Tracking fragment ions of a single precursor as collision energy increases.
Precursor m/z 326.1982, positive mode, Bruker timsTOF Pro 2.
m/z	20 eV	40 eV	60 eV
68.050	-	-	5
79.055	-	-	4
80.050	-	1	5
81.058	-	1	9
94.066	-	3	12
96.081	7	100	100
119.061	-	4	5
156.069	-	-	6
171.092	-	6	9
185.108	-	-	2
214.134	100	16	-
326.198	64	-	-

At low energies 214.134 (C13H16N3+) dominates the spectrum; 96.081 (C6H10N+) does so at high energies.
Precursor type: [M+H]+. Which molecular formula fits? C18H23N5O. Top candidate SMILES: CCCc1noc(CN2CCC(c3nc4ccccc4[nH]3)CC2)n1.
